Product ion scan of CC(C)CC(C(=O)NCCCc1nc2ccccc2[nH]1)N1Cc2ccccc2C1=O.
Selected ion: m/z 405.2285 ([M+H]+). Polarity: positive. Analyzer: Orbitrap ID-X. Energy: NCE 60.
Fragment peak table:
• 69.0695	32
• 119.0488	31
• 134.0600	82
• 146.0599	999
• 159.0917	137
• 160.0757	390
• 202.1229	230
